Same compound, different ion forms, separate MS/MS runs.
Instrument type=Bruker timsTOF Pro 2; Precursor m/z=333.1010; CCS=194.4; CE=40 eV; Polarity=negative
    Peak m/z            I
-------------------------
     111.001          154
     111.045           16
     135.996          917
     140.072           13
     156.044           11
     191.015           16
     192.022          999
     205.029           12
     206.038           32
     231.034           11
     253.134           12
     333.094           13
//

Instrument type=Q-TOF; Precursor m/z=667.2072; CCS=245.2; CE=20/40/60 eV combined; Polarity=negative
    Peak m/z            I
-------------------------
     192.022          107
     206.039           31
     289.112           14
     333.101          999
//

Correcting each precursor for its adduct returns 334.1083 from 333.1010 as [M-H]-; 334.1072 from 667.2072 as [2M-H]-.
- MolecularFormula: C17H19ClN2O3
- For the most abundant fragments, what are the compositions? from the [M-H]- precursor, 206.038 C11H9ClNO-, 192.022 C10H7ClNO-, 111.001 C6H4Cl-
- Structure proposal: Cc1nc(CN2CCCCC2C(=O)O)oc1-c1ccc(Cl)cc1
